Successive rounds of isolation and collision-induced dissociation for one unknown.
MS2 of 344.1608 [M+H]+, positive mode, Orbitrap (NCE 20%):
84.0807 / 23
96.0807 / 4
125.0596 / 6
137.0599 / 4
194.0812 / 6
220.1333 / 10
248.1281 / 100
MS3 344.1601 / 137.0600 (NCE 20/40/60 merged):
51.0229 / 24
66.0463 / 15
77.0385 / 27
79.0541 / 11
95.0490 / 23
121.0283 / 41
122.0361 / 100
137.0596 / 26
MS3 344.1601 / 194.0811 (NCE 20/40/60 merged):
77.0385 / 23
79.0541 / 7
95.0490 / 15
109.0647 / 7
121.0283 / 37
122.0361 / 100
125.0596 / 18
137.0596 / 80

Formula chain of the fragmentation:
C18H22N3O4+, minus C10H13N3O2 gives C8H9O2+
C18H22N3O4+, minus C8H10N2O gives C10H12NO3+
formula	C18H21N3O4
smiles	COc1ccccc1OCC(=O)N1CCCC(Oc2ncccn2)C1
